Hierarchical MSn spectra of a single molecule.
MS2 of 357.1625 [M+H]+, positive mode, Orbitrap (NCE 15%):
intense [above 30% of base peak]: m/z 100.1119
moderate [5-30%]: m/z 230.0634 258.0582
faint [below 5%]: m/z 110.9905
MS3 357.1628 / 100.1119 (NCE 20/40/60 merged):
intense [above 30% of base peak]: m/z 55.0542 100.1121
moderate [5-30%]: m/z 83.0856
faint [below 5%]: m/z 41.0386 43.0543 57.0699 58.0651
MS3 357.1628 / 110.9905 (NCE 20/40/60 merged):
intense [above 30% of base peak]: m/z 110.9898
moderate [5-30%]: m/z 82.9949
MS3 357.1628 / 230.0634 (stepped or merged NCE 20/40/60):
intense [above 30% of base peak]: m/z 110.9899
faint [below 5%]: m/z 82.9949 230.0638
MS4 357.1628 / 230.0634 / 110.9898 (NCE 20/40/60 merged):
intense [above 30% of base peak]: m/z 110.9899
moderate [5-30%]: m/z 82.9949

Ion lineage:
C20H25N2O2S+, minus C14H11NO2S gives C6H14N+
C20H25N2O2S+, minus C15H22N2O gives C5H3OS+
C20H25N2O2S+, minus C7H13NO gives C13H12NOS+, minus C8H9N gives C5H3OS+
1. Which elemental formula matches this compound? C20H24N2O2S
2. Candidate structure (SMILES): CC(C)C1CN(C(=O)C(Cc2ccccc2)NC(=O)c2cccs2)C1
